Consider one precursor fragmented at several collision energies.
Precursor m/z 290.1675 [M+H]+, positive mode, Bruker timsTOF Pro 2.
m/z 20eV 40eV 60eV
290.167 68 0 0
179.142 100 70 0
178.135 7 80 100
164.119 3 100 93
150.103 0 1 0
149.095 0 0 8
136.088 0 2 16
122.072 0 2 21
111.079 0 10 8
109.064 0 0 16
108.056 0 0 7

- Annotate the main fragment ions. 164.119 C9H14N3+
- Give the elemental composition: C16H20FN3O
- SMILES: CC(Oc1ccc(F)cc1)c1nnc2n1CC(C)(C)CC2
